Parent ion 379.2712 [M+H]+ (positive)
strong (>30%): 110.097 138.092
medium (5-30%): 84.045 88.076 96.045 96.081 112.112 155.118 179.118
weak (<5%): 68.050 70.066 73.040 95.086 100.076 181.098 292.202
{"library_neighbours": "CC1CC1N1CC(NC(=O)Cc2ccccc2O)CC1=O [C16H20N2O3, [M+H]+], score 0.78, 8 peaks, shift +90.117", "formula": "C20H34N4O3", "smiles": "CCC1(N2CCOCC2)CCN(C(=O)NC2CC(=O)N(C3CC3C)C2)CC1", "instrument": "Bruker timsTOF Pro 2", "collision_energy": "40 eV", "ccs": "184.1"}
